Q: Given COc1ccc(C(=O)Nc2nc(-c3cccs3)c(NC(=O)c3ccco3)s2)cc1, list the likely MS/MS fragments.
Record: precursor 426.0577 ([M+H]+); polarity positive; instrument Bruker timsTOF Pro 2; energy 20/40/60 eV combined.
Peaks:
Peak m/z	abundance	Ion
77.040	10.8	C6H5+
92.026	4.5
107.050	8.9	C7H7O+
135.045	100.0	C8H7O2+
408.048	2.1	C20H14N3O3S2+
426.058	38.5	C20H16N3O4S2+
Ion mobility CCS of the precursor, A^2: 282.7
